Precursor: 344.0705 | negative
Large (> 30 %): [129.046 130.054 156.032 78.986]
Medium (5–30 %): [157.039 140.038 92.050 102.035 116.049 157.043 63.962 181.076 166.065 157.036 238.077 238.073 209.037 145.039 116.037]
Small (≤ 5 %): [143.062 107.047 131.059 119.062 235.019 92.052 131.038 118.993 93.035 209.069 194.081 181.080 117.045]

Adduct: [M-H]-
Neutral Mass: 345.0783
Formula: C16H15N3O4S
Fragments: 235.019 C10H7N2O3S-; 143.062 C9H7N2-; 78.986 CH3O2S-; 63.962 O2S-
Groups: amide, sulfone, benzene ring, furan, pyrazole
Smiles: Cc1occc1C(=O)Nc1cnn(-c2ccccc2S(C)(=O)=O)c1
Instrument: Bruker timsTOF Pro 2
Collision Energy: 60 eV
Ccs: 183.6
